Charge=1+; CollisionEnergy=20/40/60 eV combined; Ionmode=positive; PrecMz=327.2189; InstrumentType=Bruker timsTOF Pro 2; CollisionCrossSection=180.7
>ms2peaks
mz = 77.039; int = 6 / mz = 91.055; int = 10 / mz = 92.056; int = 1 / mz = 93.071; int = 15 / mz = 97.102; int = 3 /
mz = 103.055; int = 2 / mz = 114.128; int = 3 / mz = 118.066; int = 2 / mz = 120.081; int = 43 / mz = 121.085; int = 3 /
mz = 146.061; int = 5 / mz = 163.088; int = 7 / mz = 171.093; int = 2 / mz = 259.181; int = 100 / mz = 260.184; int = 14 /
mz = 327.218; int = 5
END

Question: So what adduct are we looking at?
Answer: [M+H]+
Question: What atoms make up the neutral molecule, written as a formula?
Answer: C19H26N4O
Question: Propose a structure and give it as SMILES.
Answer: CC1(C)CCCC1NC(=O)NCc1ccc(Cn2cccn2)cc1
